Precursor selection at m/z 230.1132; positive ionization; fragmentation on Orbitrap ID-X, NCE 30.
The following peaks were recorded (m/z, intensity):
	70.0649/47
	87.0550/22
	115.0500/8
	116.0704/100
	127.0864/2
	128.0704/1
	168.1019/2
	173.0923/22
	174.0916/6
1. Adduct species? [M+H]+
2. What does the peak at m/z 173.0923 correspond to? C7H13N2O3+
3. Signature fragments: 70.0649 = pyrrolinium (proline/pyrrolidine immonium)
4. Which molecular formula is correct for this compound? C9H15N3O4
5. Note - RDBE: 4
6. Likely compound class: Organic acids and derivatives > Carboxylic acids and derivatives > Amino acids, peptides, and analogues
7. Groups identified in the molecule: carboxylic acid; amide; primary amine; pyrrolidine
8. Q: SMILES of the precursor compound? NCC(=O)NCC(=O)N1CCCC1C(=O)O
9. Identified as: H-Gly-Gly-Pro-OH
